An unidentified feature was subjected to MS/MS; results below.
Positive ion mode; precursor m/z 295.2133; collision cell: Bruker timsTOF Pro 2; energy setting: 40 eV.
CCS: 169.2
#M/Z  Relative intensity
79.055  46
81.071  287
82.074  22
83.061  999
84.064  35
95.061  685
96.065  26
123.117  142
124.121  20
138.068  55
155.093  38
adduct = [M+H]+
formula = C15H26N4O2
smiles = Cn1cc(CNC(=O)NC(C)(CO)C2CCCCC2)cn1
